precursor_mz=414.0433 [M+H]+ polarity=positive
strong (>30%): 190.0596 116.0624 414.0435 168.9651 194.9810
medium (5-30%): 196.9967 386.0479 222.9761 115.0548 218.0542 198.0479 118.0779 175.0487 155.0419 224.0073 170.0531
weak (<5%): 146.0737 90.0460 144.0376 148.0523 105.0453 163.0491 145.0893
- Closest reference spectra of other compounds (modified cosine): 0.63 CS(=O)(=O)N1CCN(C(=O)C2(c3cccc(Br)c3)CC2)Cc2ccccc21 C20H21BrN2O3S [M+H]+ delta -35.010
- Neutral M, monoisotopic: 413.0351
- From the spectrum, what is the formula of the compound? C17H15BrF3N3O
- Main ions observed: 386.0479 C16H16BrF3N3+, 222.9761 C10H8BrO+, 218.0542 C8H7F3N3O+, 190.0596 C7H7F3N3+, 168.9651 C7H6Br+
- Putative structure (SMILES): O=C(N1CCc2[nH]nc(C(F)(F)F)c2C1)C1(c2ccc(Br)cc2)CC1
- Title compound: 5-[1-(4-bromophenyl)cyclopropanecarbonyl]-3-(trifluoromethyl)-1H,4H,5H,6H,7H-pyrazolo[4,3-c]pyridine
- Which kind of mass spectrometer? Bruker timsTOF Pro 2
- Which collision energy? 20/40/60 eV combined
- CCS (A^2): 179.9
